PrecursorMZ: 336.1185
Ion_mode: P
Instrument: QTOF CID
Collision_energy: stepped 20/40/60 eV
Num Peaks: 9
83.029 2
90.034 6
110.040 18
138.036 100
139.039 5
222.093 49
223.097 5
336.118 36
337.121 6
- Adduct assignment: [M+H]+
- Composition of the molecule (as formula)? C16H18FN3O2S
- Fragment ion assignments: 222.093 C12H13FNO2+, 138.036 C7H5FNO+, 110.040 C6H5FN+
- Neutral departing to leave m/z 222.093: C4H6N2S
- Give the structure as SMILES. Cc1csc(NC(=O)c2ccc(NC(=O)CC(C)C)c(F)c2)n1
